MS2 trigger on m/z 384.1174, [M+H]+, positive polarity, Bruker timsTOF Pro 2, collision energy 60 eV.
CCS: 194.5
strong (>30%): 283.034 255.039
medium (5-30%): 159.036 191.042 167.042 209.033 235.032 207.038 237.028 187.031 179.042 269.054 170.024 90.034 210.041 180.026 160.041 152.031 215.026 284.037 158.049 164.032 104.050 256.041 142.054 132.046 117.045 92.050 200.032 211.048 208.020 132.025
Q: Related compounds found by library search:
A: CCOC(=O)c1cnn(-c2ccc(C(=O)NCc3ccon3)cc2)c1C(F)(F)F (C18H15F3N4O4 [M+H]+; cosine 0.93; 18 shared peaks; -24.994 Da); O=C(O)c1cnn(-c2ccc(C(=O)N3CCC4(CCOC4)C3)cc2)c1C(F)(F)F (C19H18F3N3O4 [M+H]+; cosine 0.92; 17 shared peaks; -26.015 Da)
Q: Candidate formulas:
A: C13H26N3O4PS2 (-0.3 ppm), C11H24ClF2N3O5S (+2.1 ppm), C17H16F3N3O4 (+2.2 ppm), C17H17ClF3N5 (-6.1 ppm), C16H24ClF2NO3S (-8.4 ppm); 134 CHNOPSFCl formulas within 10 ppm
Q: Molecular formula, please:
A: C17H16F3N3O4
Q: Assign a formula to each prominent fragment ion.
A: 283.034 C12H6F3N2O3+; 191.042 C7H6F3N2O+; 159.036 C6H5F2N2O+
Q: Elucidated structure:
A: CCOC(=O)c1cnn(-c2ccc(C(=O)N3CC(O)C3)cc2)c1C(F)(F)F
